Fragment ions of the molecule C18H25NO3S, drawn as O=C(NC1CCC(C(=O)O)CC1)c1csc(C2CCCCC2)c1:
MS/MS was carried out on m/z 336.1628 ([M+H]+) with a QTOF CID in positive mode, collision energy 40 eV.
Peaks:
Ion m/z   I(rel)
-------------------
79.054    8
81.070    51
83.085    28
85.011    31
109.065   4
110.990   8
121.065   11
128.017   57
167.089   3
193.069   100
195.065   7
210.095   11
